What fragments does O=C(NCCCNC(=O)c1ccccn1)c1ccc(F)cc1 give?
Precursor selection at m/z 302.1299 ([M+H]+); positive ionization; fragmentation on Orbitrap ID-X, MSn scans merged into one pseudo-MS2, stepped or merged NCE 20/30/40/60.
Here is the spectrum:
strong (>30%): 75.023 96.044 123.024 123.035 162.102 163.086 180.082 302.130
medium (5-30%): 58.065 74.015 113.040 135.055
